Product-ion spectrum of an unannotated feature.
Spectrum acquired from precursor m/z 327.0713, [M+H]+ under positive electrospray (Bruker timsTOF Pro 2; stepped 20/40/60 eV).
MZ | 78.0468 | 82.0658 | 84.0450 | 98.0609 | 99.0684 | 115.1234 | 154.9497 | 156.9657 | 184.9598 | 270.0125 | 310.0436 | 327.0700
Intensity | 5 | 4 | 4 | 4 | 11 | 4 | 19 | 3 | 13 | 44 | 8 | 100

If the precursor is [M+H]+, then M = 327.0713 - 1.0073 = 326.0640 Da.
Allowing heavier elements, C14H19BrN2O2 fits at +3.2 ppm (RDBE 6).
Which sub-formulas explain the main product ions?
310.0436 C14H17BrNO2+, loss of ammonia (H3N)
270.0125 C11H13BrNO2+, loss of C3H7N
184.9598 C7H6BrO+, loss of C7H14N2O
154.9497 C6H4Br+, loss of C8H16N2O2
99.0684 C5H9NO+, loss of C9H11BrNO
98.0609 C5H8NO+, loss of C9H12BrNO
84.0450 C4H6NO+, loss of C10H14BrNO
82.0658 C5H8N+, loss of C9H12BrNO2
78.0468 C6H6+, loss of C8H14BrN2O2
Assign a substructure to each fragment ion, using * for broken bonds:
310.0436 *C(C)CN(CC(*)C)C(=O)COc1cccc(Br)c1
184.9598 *COc1cccc(Br)c1
154.9497 *c1cccc(Br)c1
78.0468 *c1cccc(*)c1
Confirmed: CC1CN(C(=O)COc2cccc(Br)c2)CC(C)N1 (C14H19BrN2O2).
